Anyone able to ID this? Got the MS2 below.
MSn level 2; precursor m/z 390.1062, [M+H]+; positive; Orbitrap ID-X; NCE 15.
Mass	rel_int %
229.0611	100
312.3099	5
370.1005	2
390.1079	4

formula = C19H14F3N3O3
groups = amide, benzene ring, trifluoromethyl
smiles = C(=O)(Nc1cccc(C(=O)Nc2cccc(C(F)(F)F)c2)c1)c1cc(C)no1
